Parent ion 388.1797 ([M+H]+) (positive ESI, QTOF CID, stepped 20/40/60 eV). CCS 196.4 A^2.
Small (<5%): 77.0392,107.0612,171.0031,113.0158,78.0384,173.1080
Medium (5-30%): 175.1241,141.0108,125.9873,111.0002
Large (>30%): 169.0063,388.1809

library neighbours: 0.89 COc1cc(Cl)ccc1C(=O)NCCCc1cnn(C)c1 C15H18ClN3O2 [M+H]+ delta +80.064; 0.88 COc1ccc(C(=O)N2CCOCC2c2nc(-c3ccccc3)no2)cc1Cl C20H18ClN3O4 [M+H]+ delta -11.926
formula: C21H26ClN3O2
fragments: 169.0063 C8H6ClO2+; 141.0108 C7H6ClO+; 111.0002 C6H4Cl+
smiles: CCN(CC1CCN(c2ccccn2)CC1)C(=O)c1ccc(OC)c(Cl)c1
